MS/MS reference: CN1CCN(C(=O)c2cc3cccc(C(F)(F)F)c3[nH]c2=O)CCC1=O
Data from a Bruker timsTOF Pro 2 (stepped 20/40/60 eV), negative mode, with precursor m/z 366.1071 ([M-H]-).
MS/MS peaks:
#Mass,Int.,annotation
144.0257,2,
172.0208,16,C10H3FNO-
183.0307,3,C9H4F3N-
184.0383,3,C9H5F3N-
192.0271,17,C10H4F2NO-
212.0332,50,C10H5F3NO-
269.0551,4,C12H8F3N2O2-
281.0558,11,C13H8F3N2O2-
366.1083,100,C17H15F3N3O3-
Collision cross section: 182.0
